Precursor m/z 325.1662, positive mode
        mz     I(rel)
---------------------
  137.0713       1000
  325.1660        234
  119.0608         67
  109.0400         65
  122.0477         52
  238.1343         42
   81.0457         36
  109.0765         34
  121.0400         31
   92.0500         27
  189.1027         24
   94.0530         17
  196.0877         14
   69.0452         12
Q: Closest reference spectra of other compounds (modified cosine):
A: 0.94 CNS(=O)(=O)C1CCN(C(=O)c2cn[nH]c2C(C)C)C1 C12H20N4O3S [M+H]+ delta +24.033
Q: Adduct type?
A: [M+H]+
Q: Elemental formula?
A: C18H20N4O2
Q: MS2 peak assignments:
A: 238.1343 C15H16N3+; 137.0713 C7H9N2O+; 122.0477 C6H6N2O+; 121.0400 C6H5N2O+; 119.0608 C7H7N2+; 109.0765 C6H9N2+
Q: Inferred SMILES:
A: CC(C)c1[nH]ncc1C(=O)N1CCOC(c2cccc(C#N)c2)C1
Q: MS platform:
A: Bruker timsTOF Pro 2
Q: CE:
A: stepped 20/40/60 eV
Q: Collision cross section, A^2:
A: 180.9
